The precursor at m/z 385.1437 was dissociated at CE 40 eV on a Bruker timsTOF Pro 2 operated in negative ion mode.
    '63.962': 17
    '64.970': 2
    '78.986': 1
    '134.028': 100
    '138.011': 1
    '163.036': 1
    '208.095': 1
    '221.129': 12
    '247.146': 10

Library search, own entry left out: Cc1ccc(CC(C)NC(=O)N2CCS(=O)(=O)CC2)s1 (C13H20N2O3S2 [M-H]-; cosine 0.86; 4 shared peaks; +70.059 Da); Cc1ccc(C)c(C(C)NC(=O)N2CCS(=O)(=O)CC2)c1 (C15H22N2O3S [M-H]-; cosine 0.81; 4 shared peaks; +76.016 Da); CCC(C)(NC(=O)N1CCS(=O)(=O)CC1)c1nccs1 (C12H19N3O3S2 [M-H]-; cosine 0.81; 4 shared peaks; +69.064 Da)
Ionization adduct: [M+HCOO]-
Which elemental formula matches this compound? C16H24N2O4S
Formula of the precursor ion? C17H25N2O6S-
Predicted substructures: sulfone, methoxy, urea, benzene ring
Proposed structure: O=S1(=O)CCN(C(=O)NCC(C)Cc2ccc(OC)cc2)CC1
